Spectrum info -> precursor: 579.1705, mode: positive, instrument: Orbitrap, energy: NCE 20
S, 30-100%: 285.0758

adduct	[M+H]+
formula	C27H30O14
fragments	285.0758 C16H13O5+
class	Phenylpropanoids and polyketides / Isoflavonoids
smiles	COc1cc2c(=O)c(-c3ccc(O)cc3)coc2cc1OC1OC(COC2OCC(O)C(O)C2O)C(O)C(O)C1O
name	6''-O-xylosyl-glycitin
